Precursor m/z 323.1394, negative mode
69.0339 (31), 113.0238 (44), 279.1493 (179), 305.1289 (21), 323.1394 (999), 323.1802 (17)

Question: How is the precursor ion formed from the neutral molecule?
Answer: [M-H]-
Question: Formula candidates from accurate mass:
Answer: C14H20F4N2O2 (+1.8 ppm), C19H20N2O3 (-2.2 ppm), C11H22ClFN6O2 (-3.1 ppm), C9H21ClF4N6 (+4.4 ppm); 21 CHNOPSFCl formulas within 5 ppm
Question: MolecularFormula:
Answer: C19H20N2O3
Question: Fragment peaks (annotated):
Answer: 279.1493 C18H19N2O-; 113.0238 C5H5O3-; 69.0339 C4H5O-
Question: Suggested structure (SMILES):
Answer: CCn1c2ccccc2c2cc(NC(=O)CCCC(=O)O)ccc21
Question: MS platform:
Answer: Orbitrap ID-X
Question: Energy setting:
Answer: NCE 20
